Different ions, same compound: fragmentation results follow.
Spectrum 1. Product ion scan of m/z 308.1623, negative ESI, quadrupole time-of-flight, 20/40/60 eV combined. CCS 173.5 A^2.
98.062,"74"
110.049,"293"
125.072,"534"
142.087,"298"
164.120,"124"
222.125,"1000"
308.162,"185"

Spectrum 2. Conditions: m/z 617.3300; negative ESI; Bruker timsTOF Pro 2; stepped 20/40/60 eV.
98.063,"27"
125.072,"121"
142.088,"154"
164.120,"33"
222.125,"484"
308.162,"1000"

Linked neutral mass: 309.1696 from 308.1623 as [M-H]-; 309.1686 from 617.3300 as [2M-H]-
formula	C15H23N3O4
fragments	from the [2M-H]- precursor, 308.162 C15H22N3O4-; 222.125 C11H16N3O2-; 164.120 C9H14N3-; 142.088 C7H12NO2-; 125.072 C6H9N2O-
smiles	n1(C)nc(C)c(OCC(=O)N(CC(C)C(=O)O)C2CC2)c1C
